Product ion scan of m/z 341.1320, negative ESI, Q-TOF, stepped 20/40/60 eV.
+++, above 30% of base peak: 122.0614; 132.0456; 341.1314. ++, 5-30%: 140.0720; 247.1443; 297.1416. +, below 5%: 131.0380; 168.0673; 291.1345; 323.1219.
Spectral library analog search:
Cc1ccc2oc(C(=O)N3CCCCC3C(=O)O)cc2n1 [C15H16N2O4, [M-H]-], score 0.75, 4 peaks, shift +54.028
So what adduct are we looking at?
[M-H]-
Formula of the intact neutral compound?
C16H20F2N2O4
What's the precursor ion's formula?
C16H19F2N2O4-
Which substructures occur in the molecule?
carboxylic acid; amide; tertiary amine; benzene ring; piperidine
Structure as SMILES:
O(c1ccc(C)cc1NC(=O)CN1CCCC(C(=O)O)C1)C(F)F
Which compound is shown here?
1-({[2-(difluoromethoxy)-5-methylphenyl]carbamoyl}methyl)piperidine-3-carboxylic acid
